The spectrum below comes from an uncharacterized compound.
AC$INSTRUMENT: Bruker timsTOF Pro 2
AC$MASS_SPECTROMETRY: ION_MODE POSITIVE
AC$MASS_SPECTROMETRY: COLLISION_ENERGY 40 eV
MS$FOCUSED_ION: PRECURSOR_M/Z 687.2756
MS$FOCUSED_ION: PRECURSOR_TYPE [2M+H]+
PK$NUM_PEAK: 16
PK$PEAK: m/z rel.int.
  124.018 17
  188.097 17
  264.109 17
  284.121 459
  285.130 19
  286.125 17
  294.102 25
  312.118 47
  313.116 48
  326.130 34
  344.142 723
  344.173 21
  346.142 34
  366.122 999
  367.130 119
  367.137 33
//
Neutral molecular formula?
C18H18FN3O3
Which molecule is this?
3-fluoro-N-[1-(2-methoxyacetyl)-1,2,3,4-tetrahydroquinolin-7-yl]pyridine-2-carboxamide
Inferred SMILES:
c1(F)cccnc1C(=O)Nc1ccc2c(c1)N(C(=O)COC)CCC2
